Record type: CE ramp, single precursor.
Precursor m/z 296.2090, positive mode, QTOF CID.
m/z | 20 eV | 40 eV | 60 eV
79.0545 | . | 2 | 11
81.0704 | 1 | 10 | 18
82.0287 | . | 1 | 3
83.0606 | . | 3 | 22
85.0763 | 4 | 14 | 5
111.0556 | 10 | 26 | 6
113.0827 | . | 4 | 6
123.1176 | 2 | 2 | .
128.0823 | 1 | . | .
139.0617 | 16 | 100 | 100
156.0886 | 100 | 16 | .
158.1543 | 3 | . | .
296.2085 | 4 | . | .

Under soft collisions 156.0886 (C5H10N5O+) leads; under hard collisions 139.0617 (C5H7N4O+) leads.
1. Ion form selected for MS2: [M+H]+
2. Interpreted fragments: 156.0886 C5H10N5O+, 139.0617 C5H7N4O+, 111.0556 C5H7N2O+, 85.0763 C4H9N2+, 83.0606 C4H7N2+, 81.0704 C6H9+, 79.0545 C6H7+
3. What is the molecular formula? C14H25N5O2
4. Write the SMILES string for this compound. Cc1c(NC(=O)NC(C)(CO)C2CCCCC2)nnn1C
